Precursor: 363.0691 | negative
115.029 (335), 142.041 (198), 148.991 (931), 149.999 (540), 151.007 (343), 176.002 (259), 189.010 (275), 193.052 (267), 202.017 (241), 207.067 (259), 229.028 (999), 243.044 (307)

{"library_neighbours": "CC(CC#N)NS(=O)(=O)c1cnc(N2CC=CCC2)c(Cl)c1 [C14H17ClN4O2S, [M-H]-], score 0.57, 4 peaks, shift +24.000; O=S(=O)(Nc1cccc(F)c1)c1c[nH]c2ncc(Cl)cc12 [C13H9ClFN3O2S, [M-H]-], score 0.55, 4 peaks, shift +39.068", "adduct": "[M-H]-", "formula": "C16H17ClN4O2S", "precursor_ion": "C16H16ClN4O2S-", "fragments": "151.007 C7H4ClN2-, 149.999 C7H3ClN2-, 148.991 C7H2ClN2-, 115.029 C7H3N2-", "name": "N-(4-chloro-2-cyanophenyl)-1-(cyclopropylmethyl)-2-ethyl-1H-imidazole-4-sulfonamide", "smiles": "CCc1nc(S(=O)(=O)Nc2ccc(Cl)cc2C#N)cn1CC1CC1", "instrument": "Bruker timsTOF Pro 2", "collision_energy": "60 eV", "ccs": "187.6"}
